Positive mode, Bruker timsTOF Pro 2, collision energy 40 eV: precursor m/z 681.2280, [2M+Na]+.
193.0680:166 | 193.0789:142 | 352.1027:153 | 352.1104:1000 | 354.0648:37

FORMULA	C17H19N3O2S
SMILES	s1c(CCNC(=O)Cc2noc3ccccc23)nc(CC)c1C
